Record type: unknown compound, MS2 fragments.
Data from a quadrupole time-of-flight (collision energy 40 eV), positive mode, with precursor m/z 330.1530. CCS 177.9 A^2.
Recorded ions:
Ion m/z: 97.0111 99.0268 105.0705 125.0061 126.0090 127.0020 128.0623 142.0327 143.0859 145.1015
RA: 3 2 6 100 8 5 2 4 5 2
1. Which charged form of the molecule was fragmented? [M+H]+
2. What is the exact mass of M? 329.1449
3. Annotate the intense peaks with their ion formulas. 143.0859 C11H11+, 125.0061 C6H5OS+, 105.0705 C8H9+
4. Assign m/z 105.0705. C8H9+
5. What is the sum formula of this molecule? C19H23NO2S
6. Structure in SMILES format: Cc1ccc(C(=O)NCC2(c3ccccc3C)CCOCC2)s1
